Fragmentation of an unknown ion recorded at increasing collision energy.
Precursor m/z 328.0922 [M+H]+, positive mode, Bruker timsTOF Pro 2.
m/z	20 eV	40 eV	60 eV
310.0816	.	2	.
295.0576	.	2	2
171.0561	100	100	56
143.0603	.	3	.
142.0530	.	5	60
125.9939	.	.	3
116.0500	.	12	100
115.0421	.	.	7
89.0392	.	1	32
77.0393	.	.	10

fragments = 171.0561 C10H7N2O+; 142.0530 C9H6N2+
formula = C17H14FN3OS
smiles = CSc1ccc(NC(=O)c2ccn(-c3ccccc3)n2)cc1F
